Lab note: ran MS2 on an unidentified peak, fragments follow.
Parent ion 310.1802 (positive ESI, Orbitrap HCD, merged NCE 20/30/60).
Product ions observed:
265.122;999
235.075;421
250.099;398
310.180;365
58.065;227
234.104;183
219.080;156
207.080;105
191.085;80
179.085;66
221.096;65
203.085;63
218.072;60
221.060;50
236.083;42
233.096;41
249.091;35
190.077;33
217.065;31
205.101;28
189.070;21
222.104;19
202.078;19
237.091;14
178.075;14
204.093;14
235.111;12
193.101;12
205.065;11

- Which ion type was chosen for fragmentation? [M+H]+
- Give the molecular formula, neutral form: C20H23NO2
- Classification: Alkaloids and derivatives / 6,6a-secoaporphines
- 2D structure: C(CN(C)C)c1cc(OC)c(OC)c2c1ccc1ccccc12
- Structure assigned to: Atherosperminine
